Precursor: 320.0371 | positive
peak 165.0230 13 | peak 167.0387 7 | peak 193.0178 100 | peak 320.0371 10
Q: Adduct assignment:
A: [M+H]+
Q: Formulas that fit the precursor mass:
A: C8H7F2N7O3S (-0.3 ppm), C10H13N3O5S2 (+0.5 ppm), C8H13ClF2N3O4P (-0.6 ppm), C13H10ClN5OS (+1.1 ppm), C12H10N5O2PS (+1.7 ppm); 36 CHNOPSFCl formulas within 5 ppm
Q: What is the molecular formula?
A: C13H10ClN5OS
Q: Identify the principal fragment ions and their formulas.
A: 193.0178 C7H5N4OS+; 167.0387 C6H7N4S+; 165.0230 C6H5N4S+
Q: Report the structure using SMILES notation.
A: O=C(CSc1ncnc2nc[nH]c12)Nc1ccccc1Cl
Q: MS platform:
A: Orbitrap ID-X
Q: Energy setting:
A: 20% (normalized)
